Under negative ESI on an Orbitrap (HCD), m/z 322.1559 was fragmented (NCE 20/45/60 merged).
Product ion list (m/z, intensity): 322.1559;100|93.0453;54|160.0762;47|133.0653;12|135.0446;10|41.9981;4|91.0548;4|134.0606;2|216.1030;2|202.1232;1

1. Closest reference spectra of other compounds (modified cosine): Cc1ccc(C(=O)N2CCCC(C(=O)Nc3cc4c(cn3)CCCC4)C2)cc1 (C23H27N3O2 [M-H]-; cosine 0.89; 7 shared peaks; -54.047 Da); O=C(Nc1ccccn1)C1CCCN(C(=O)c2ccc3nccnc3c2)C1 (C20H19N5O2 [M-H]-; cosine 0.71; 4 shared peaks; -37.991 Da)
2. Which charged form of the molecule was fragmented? [M-H]-
3. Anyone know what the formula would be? C19H21N3O2
4. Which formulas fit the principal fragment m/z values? 160.0762 C10H10NO-, 133.0653 C9H9O-, 93.0453 C5H5N2-
5. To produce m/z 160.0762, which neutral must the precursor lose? C9H10N2O
6. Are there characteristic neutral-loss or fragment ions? 41.9981 = cyanate
7. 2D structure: Cc1ccc(C(=O)N2CCCC(C(=O)Nc3ccncc3)C2)cc1
